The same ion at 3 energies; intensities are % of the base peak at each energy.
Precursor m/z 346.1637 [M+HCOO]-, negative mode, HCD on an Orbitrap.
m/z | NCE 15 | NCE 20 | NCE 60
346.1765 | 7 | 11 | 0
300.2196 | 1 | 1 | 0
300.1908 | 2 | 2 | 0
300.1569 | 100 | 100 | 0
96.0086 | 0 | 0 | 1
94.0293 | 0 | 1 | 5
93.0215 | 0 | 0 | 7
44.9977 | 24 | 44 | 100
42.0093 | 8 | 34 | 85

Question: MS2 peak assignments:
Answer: 300.1569 C14H18N7O-
Question: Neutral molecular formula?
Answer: C14H19N7O
Question: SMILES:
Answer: CCCn1nnnc1NCc1ccc2c(c1)n(C)c(=O)n2C
Question: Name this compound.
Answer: 1,3-dimethyl-5-{[(1-propyl-1H-tetrazol-5-yl)amino]methyl}-1,3-dihydro-2H-benzimidazol-2-one
